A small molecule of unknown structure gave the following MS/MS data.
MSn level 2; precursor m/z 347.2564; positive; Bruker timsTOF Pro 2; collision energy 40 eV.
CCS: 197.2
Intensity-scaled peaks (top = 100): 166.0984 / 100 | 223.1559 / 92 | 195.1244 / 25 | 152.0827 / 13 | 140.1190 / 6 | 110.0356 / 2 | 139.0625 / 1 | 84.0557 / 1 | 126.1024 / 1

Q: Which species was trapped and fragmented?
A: [M+H]+
Q: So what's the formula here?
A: C18H30N6O
Q: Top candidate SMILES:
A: CC(C)(C)n1nc(C(C)(C)C)cc1NC(=O)NCCCn1ccnc1
